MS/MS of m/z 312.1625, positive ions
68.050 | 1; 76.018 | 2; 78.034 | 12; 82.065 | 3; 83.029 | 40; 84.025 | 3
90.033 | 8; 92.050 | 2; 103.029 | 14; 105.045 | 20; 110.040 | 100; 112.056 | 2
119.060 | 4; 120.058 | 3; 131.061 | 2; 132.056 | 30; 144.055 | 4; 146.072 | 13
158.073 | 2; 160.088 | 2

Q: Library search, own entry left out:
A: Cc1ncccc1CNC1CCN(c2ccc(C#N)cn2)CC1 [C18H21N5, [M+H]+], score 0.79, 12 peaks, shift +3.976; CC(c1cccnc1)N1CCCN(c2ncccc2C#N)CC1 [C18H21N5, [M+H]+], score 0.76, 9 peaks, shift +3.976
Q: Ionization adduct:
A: [M+H]+
Q: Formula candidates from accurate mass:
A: C14H19F2N5O (-1.7 ppm), C17H18FN5 (+1.9 ppm), C16H23ClFN3 (-4.0 ppm); 26 CHNOPSFCl formulas within 10 ppm
Q: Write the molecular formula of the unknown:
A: C17H18FN5
Q: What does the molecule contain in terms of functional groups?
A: tertiary amine; nitrile; pyridine; aryl fluoride
Q: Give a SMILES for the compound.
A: C1CN(Cc2ccc(F)nc2)CCCN1c1ncccc1C#N
Q: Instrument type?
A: Bruker timsTOF Pro 2
Q: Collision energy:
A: 60 eV
Q: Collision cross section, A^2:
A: 169.6
